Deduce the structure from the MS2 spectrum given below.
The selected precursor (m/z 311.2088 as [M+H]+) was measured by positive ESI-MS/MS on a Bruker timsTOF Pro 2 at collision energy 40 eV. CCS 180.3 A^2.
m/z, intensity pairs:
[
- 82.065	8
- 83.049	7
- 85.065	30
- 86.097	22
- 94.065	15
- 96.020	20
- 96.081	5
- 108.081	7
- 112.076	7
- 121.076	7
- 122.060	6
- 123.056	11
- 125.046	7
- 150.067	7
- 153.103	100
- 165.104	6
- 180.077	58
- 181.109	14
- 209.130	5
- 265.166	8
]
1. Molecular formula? C15H26N4O3
2. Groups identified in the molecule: amide
3. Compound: N-(1-ethoxy-3-methylbutan-2-yl)-1-(oxan-4-yl)-1H-1,2,3-triazole-4-carboxamide
4. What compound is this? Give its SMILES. CCOCC(NC(=O)c1cn(C2CCOCC2)nn1)C(C)C
